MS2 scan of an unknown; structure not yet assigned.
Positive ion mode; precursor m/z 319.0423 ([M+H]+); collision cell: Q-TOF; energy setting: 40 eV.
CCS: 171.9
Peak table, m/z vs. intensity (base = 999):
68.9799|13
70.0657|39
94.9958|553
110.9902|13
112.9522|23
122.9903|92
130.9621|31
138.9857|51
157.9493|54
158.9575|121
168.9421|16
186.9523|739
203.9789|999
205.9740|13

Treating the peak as [M+H]+ leaves a neutral of 319.0423 - 1.0073 = 318.0350 Da.
There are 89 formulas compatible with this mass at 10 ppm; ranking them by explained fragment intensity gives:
C11H14N2O5S2 +1.9 ppm, 100%
C10H12FN4O3PS -0.5 ppm, 99%
C10H14Cl2F2N2O3 +0.2 ppm, 97%
A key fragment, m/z 112.9522, matches C4HS2+ derived from C11H14N2O5S2 and has no counterpart in C10H12FN4O3PS.
We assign C11H14N2O5S2, which fits the MS/MS peaks best (+1.9 ppm; RDBE = 6).
Here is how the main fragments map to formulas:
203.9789 C6H6NO3S2+, loss of C5H9NO2
186.9523 C6H3O3S2+, loss of C5H12N2O2
158.9575 C5H3O2S2+, loss of C6H12N2O3
122.9903 C6H3OS+, loss of C5H12N2O4S
94.9958 C5H3S+, loss of C6H12N2O5S
Candidate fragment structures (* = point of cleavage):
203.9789 *C(=O)c1cc(S(N)(=O)=O)c(C)s1
186.9523 *C(=O)c1cc(S(*)(=O)=O)c(C)s1
158.9575 *c1cc(S(*)(=O)=O)c(C)s1
122.9903 *C(=O)c1cc(*)c(C)s1
Result: 1-(5-methyl-4-sulfamoylthiophene-2-carbonyl)pyrrolidine-2-carboxylic acid | C11H14N2O5S2 | Cc1sc(C(=O)N2CCCC2C(=O)O)cc1S(N)(=O)=O
